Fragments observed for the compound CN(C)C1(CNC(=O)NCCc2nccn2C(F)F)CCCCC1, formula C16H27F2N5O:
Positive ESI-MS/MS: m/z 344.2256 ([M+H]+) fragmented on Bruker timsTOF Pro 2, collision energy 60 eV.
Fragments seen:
83.060 ... 20%
95.061 ... 100%
95.086 ... 16%
132.050 ... 22%
133.058 ... 54%
138.067 ... 13%
145.058 ... 73%
188.064 ... 42%
